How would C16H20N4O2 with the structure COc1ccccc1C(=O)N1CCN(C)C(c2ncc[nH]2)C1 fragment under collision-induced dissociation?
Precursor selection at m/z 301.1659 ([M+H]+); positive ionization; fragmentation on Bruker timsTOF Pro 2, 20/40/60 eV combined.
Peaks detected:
135.044 999
233.129 584
301.168 159
77.038 142
92.026 36
79.055 24
Ion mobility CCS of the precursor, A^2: 166.9
